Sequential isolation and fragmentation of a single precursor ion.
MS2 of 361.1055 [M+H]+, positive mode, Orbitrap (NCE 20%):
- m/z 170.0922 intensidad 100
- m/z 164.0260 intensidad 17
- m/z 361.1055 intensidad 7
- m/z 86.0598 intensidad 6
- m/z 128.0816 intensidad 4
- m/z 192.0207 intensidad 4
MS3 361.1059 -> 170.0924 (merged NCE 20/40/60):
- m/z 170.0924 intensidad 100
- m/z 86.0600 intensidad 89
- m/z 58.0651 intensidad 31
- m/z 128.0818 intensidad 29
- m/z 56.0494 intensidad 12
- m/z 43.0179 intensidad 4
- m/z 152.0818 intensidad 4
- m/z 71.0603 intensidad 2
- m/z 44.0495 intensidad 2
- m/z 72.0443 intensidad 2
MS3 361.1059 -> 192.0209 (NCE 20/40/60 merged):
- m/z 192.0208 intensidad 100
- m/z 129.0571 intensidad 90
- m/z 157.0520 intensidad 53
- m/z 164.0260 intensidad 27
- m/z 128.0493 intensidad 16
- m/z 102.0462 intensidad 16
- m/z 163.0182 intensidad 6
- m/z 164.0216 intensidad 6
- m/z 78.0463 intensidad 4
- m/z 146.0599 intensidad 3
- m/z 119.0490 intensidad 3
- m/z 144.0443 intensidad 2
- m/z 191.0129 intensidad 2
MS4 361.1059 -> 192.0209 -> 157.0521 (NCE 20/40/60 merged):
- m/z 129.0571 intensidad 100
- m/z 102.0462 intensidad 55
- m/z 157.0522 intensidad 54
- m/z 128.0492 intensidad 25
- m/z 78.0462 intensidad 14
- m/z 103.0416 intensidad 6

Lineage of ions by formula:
C17H18ClN4O3+ -(C10H6ClNO)-> C7H12N3O2+
C17H18ClN4O3+ -(C7H11N3O2)-> C10H7ClNO+ -(Cl)-> C10H7NO+
1. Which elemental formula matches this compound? C17H17ClN4O3
2. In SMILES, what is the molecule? Cc1nc(C2CN(C(=O)Cc3c[nH]c4ccc(Cl)cc34)CCO2)no1
